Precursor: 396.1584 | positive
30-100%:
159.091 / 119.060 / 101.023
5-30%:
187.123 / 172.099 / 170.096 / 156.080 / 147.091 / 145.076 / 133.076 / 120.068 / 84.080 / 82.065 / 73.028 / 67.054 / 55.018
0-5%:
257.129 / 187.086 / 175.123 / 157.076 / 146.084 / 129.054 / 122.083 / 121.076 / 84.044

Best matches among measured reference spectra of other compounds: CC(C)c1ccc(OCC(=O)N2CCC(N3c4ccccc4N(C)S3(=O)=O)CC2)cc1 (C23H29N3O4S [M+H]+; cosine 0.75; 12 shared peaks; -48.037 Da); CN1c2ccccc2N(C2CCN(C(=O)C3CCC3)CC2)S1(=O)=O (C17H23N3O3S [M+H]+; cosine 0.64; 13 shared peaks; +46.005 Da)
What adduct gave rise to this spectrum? [M+H]+
Neutral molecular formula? C18H25N3O5S
What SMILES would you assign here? CCOC(=O)CCC(=O)N1CCC(N2c3ccccc3N(C)S2(=O)=O)CC1
Instrument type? Orbitrap ID-X
Collision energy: NCE 60%
